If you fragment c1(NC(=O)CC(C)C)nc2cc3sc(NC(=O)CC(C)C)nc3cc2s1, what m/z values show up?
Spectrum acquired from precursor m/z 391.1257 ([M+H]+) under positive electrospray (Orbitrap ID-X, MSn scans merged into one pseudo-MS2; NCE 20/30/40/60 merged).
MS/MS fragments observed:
mz,intensity
223.0106,100
138.9670,30
180.9888,26
307.0680,24
190.0306,19
94.9949,11
149.0231,10
153.9778,10
137.0168,9
195.9997,8
391.1254,7
168.9888,7
